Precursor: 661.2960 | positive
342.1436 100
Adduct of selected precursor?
[2M+Na]+
Anyone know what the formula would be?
C16H21N3O4
Can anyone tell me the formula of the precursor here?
C32H42N6NaO8+
Determine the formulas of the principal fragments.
342.1436 C16H21N3NaO4+
Instrument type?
Bruker timsTOF Pro 2
Collision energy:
20 eV
CCS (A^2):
253.7
